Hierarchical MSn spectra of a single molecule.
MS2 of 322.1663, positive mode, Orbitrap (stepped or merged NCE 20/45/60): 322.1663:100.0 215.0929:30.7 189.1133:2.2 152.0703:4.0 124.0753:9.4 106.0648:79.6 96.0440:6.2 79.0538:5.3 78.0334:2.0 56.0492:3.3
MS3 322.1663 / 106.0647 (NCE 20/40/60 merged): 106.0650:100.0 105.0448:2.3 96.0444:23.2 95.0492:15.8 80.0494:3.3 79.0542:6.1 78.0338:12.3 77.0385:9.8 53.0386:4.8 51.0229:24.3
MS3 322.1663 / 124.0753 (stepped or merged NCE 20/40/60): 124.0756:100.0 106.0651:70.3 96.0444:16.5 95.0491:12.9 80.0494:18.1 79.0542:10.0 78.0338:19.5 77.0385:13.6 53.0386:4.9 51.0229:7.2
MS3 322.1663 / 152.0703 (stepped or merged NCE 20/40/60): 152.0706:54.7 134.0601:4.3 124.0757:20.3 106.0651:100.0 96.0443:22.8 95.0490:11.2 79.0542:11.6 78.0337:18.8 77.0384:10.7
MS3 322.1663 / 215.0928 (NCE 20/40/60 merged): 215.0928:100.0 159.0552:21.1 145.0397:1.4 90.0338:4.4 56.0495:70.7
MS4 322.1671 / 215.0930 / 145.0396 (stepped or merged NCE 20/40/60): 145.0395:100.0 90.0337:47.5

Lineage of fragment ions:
C18H20N5O+, minus C11H12N4O gives C7H8N+
C18H20N5O+, minus C7H9N gives C11H11N4O+
{"adduct": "[M+H]+", "formula": "C18H19N5O", "smiles": "CCc1cccnc1C(=O)Nc1cccc(-c2nnc(C)n2C)c1"}
